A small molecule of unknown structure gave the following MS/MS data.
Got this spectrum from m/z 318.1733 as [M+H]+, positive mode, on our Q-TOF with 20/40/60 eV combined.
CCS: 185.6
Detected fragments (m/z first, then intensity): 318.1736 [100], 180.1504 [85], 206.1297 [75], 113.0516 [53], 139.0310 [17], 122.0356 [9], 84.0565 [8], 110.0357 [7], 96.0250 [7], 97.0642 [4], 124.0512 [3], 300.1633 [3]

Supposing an [M+H]+ ion, M works out to 318.1733 - 1.0073 = 317.1660 Da.
22 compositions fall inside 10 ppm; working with C16H20FN5O (+2.6 ppm; RDBE 9).
Subformula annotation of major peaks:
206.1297 C11H16N3O+, loss of C5H5FN2
139.0310 C6H4FN2O+, loss of C10H17N3
122.0356 C5H4N3O+, loss of C11H17FN2
113.0516 C5H6FN2+, loss of C11H15N3O
84.0565 C3H6N3+, loss of C13H15FN2O
Everything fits O=C(Nc1cncc(F)c1)Nc1cc(CC2CCCCC2)n[nH]1, a C16H20FN5O molecule.
